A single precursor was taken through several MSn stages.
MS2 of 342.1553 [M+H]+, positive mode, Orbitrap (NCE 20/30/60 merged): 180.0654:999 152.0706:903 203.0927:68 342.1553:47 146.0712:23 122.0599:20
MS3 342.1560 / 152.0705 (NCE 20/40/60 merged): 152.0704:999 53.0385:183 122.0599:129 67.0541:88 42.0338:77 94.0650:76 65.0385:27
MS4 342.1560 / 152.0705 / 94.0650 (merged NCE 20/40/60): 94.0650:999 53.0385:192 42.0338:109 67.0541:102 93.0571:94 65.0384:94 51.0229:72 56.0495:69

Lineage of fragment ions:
C17H20N5O3+, minus C9H10N4O gives C8H10NO2+, minus C2H2O2 gives C6H8N+
1. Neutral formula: C17H19N5O3
2. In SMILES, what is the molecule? COc1cn(CC(=O)NCCc2nnc3ccccn23)c(C)cc1=O
